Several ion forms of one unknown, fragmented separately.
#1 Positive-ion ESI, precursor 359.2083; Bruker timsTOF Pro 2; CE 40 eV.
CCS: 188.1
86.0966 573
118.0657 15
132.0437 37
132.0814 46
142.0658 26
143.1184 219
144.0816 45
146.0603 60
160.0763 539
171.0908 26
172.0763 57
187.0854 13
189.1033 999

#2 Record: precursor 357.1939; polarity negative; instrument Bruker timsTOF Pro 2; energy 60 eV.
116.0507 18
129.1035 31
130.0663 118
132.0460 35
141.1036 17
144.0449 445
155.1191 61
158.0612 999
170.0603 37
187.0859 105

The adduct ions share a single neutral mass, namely 358.2010 from 359.2083 as [M+H]+, 358.2012 from 357.1939 as [M-H]-.
{"formula": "C19H26N4O3", "fragments": "from the [M-H]- precursor, 187.0859 C11H11N2O-; 158.0612 C10H8NO-; 155.1191 C8H15N2O-; 144.0449 C9H6NO-; 130.0663 C9H8N-", "smiles": "c1cccc2c1NC(=O)C21CCN(C(=O)C(CC(C)C)NC(=O)CN)C1", "name": "2-amino-N-[(2S)-4-methyl-1-oxo-1-{2-oxo-1,2-dihydrospiro[indole-3,3'-pyrrolidin]-1'-yl}pentan-2-yl]acetamide"}
